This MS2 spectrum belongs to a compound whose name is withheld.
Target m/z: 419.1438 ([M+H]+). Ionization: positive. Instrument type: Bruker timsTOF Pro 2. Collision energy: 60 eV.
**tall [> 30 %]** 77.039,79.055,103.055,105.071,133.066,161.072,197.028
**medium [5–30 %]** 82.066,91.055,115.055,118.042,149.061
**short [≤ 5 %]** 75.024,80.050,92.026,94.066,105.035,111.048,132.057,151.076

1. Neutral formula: C21H23FN2O4S
2. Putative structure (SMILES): O=C(Nc1ccc(F)cc1)C1CCN(S(=O)(=O)c2ccc(OC3CC3)cc2)CC1
